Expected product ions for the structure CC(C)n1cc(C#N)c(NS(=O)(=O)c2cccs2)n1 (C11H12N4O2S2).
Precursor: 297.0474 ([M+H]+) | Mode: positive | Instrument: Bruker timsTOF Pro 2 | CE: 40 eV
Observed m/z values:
# s (above 30% of base peak)
146.957 107.036 189.024 98.990
# m (5-30%)
85.011 82.995 130.963 145.051 84.003 148.973 162.013 191.030 136.022 130.041 148.954
Collision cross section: 164.1
